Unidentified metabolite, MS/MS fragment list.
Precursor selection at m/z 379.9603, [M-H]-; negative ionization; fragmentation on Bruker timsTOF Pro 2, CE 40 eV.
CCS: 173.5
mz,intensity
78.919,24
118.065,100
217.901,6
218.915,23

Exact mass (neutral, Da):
380.9670
Looking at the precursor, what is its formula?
C15H11BrNO4S-
For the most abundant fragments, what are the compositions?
118.065 C8H8N-, 78.919 Br-
Annotate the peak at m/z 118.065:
C8H8N-
Which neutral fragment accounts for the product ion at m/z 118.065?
C7H3BrO4S
Hallmark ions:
78.919 = bromide
Formula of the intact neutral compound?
C15H12BrNO4S
What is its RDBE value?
10
Groups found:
carboxylic acid; aniline nitrogen; sulfonamide; benzene ring; aryl bromide
Library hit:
2-bromo-5-(2,3-dihydro-1H-indole-1-sulfonyl)benzoic acid
Proposed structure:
O=C(O)c1cc(S(=O)(=O)N2CCc3ccccc32)ccc1Br
